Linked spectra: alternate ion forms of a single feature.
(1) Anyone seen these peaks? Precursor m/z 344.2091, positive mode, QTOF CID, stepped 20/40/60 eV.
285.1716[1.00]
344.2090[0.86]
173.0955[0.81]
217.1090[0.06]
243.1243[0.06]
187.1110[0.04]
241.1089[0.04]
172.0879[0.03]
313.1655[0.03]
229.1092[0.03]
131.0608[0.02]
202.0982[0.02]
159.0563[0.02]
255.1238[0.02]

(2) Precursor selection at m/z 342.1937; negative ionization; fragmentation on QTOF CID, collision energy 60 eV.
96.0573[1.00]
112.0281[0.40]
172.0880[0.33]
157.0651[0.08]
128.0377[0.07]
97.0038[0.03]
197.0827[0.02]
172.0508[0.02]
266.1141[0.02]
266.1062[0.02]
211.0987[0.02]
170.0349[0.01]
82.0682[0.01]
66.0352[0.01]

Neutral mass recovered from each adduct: 343.2018 from 344.2091 as [M+H]+, 343.2010 from 342.1937 as [M-H]-.
Formula: C18H25N5O2
Fragments: from the [M+H]+ precursor, 285.1716 C16H21N4O+; 243.1243 C13H15N4O+; 241.1089 C13H13N4O+; 217.1090 C11H13N4O+; 173.0955 C12H13O+
Smiles: CNC(=O)C(CC(C)C)NC(=O)c1ccc(-n2nc(C)nc2C)cc1
